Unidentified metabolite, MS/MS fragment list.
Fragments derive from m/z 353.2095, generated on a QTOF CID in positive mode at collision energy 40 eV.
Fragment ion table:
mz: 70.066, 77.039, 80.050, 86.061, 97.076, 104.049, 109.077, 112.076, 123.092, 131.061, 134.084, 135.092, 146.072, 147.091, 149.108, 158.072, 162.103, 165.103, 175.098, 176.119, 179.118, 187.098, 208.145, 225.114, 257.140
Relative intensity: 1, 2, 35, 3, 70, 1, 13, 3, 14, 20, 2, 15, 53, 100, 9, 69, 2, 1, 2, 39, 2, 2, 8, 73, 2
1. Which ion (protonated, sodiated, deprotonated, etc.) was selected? [M+H]+
2. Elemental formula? C19H24N6O
3. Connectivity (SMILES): COC1CC(c2nc(C)c(C)[nH]2)N(Cc2nncn2-c2ccccc2)C1
